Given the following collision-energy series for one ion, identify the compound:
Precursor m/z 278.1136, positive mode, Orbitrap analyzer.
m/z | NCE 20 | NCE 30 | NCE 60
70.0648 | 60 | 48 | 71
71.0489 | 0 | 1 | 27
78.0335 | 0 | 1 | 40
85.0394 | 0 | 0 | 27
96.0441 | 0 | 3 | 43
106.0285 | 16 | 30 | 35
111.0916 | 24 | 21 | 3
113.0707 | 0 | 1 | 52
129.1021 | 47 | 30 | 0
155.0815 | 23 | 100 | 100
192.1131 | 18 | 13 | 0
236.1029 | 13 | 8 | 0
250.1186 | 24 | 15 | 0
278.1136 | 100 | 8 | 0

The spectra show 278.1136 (C13H16N3O4+) as the strongest signal at low energy, with 155.0815 (C7H11N2O2+) taking its place at high energy.
Adduct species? [M+H]+. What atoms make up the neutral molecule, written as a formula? C13H15N3O4. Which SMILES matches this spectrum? CC(=O)NC1CCN(C(=O)c2ccc(C(=O)O)nc2)C1.
